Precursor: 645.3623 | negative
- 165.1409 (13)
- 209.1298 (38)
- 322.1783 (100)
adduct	[2M-H]-
formula	C16H25N3O4
groups	carboxylic acid, amide, morpholine, pyrazole
smiles	CC(C)c1cc(C(=O)N2CCOCC2C(=O)O)nn1C(C)(C)C
name	4-[1-tert-butyl-5-(propan-2-yl)-1H-pyrazole-3-carbonyl]morpholine-3-carboxylic acid
instrument	Bruker timsTOF Pro 2
collision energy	stepped 20/40/60 eV
ccs	249.7
